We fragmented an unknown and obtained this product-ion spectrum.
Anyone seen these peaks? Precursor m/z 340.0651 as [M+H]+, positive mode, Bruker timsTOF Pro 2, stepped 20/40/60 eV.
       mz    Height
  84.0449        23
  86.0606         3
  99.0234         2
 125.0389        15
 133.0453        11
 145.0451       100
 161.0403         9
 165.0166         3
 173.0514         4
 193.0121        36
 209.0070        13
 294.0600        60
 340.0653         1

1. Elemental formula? C15H14FNO5S
2. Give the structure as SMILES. C1C(C(=O)O)OCCN1S(=O)(=O)c1ccc2ccccc2c1F
3. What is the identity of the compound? 4-[(1-fluoronaphthalen-2-yl)sulfonyl]morpholine-2-carboxylic acid
